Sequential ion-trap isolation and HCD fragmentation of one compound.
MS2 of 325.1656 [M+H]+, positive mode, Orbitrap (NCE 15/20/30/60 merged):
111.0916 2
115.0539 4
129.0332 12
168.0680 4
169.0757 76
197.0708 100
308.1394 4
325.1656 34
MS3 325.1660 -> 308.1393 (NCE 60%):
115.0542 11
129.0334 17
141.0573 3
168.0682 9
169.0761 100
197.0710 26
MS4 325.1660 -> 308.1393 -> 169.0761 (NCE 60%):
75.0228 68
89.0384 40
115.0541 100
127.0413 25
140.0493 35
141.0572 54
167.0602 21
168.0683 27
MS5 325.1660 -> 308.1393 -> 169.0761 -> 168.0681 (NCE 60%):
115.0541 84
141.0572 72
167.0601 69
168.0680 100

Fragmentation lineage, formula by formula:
C18H21N4O2+ -(H3N)-> C18H18N3O2+ -(C7H9NO2)-> C11H9N2+ -(H)-> C11H8N2+
Suggest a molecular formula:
C18H20N4O2
Connectivity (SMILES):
Cc1ccc(-c2ccc(C(=O)NC3CCC(C(N)=O)C3)cc2)nn1
